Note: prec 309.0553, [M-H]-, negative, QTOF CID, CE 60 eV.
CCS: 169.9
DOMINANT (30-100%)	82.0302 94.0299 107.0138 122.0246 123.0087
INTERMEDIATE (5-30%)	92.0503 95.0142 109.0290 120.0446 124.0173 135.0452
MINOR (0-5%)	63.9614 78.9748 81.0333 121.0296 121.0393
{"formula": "C13H14N2O5S", "rdbe": "8", "groups": "sulfonamide, benzene ring", "smiles": "c1(C)ncoc1CNS(=O)(=O)c1ccc2c(c1)OCCO2"}
